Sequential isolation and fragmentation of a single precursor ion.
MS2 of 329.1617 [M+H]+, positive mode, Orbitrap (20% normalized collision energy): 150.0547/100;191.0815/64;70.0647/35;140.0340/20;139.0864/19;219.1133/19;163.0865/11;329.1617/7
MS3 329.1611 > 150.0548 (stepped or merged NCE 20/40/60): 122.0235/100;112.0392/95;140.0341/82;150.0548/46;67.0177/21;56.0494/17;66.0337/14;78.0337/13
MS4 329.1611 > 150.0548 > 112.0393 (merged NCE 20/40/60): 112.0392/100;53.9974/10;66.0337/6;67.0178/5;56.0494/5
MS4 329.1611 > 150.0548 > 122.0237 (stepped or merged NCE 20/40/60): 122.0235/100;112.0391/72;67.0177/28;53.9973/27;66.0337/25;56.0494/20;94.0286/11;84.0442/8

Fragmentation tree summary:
C17H21N4O3+ -(C9H13N3O)-> C8H8NO2+ -(C3H2)-> C5H6NO2+
C17H21N4O3+ -(C9H13N3O)-> C8H8NO2+ -(C2H4)-> C6H4NO2+
Formula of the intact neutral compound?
C17H20N4O3
Report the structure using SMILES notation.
c1ccnc(OCC)c1C(=O)N1CCC(Oc2ccc(C)nn2)C1
